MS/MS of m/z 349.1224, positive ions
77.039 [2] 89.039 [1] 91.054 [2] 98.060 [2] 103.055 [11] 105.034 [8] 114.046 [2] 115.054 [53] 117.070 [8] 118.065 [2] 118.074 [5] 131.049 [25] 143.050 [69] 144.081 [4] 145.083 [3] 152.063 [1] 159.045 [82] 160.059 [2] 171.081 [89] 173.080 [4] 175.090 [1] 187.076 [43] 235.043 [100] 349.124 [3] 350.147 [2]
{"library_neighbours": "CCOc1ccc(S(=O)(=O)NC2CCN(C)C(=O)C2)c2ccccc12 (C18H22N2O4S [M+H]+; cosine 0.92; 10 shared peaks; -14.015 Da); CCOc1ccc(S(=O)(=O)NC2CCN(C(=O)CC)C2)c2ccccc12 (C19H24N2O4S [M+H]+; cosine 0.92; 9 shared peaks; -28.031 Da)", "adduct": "[M+H]+", "formula": "C17H20N2O4S", "fragments": "235.043 C12H11O3S+, 171.081 C12H11O+, 143.050 C10H7O+, 117.070 C9H9+, 115.054 C9H7+", "rdbe": "9", "groups": "lactam; sulfonamide; benzene ring", "name": "4-ethoxy-N-(1-methyl-5-oxopyrrolidin-3-yl)naphthalene-1-sulfonamide", "smiles": "CCOc1ccc(S(=O)(=O)NC2CC(=O)N(C)C2)c2ccccc12", "instrument": "Bruker timsTOF Pro 2", "collision_energy": "20/40/60 eV combined", "ccs": "181.2"}
